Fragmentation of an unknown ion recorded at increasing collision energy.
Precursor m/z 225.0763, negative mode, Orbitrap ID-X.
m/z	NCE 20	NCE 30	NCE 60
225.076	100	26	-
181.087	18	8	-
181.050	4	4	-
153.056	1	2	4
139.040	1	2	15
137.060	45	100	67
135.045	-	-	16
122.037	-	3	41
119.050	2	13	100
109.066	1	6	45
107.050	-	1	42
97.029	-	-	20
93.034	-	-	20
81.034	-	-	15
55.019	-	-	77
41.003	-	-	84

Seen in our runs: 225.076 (C11H13O5-) tops the low-energy scan, 119.050 (C8H7O-) tops the high-energy scan.
{"adduct": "[M-H]-", "formula": "C11H14O5", "class": "Pyranones and derivatives", "smiles": "Cc1c(O)c2c(oc1=O)C(C)(O)C(C)OC2"}
